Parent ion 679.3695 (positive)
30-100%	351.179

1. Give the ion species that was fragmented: [2M+Na]+
2. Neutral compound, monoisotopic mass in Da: 328.1899
3. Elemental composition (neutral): C18H24N4O2
4. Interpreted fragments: 351.179 C18H24N4NaO2+
5. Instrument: Bruker timsTOF Pro 2
6. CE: 20/40/60 eV combined
7. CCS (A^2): 270.5
